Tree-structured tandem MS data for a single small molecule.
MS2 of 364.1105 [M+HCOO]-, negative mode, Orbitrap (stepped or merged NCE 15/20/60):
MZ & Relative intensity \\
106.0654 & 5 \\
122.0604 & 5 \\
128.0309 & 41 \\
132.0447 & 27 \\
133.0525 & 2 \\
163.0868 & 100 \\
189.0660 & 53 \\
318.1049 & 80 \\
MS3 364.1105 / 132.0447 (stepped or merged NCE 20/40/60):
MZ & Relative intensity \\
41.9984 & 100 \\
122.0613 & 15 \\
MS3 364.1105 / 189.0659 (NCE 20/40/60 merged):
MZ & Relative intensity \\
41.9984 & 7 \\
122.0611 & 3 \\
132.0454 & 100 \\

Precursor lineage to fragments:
C17H16F2N3O4-, minus C9H10F2N2O3 gives C8H6NO-
C17H16F2N3O4-, minus C7H7F2NO2 gives C10H9N2O2-
{"formula": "C16H15F2N3O2", "smiles": "CNC(=O)Cc1ccc(NC(=O)Nc2c(F)cccc2F)cc1"}
